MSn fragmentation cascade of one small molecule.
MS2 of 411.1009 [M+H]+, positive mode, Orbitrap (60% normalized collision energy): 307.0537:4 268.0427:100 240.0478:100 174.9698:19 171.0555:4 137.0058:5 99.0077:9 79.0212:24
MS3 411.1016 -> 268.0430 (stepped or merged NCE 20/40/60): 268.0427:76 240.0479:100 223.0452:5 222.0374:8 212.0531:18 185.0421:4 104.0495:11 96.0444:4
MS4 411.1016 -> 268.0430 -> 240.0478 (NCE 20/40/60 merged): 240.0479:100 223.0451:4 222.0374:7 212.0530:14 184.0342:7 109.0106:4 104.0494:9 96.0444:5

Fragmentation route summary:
C21H19N2O5S+ -(C6H9NO3)-> C15H10NO2S+ -(CO)-> C14H10NOS+
{"formula": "C21H18N2O5S", "smiles": "COCCOC(=O)C1=C(N)Oc2c(c(=O)sc3ccccc23)C1c1cccnc1", "name": "2-methoxyethyl 2-amino-5-oxo-4-(3-pyridinyl)-4H,5H-thiochromeno[4,3-b]pyran-3-carboxylate"}
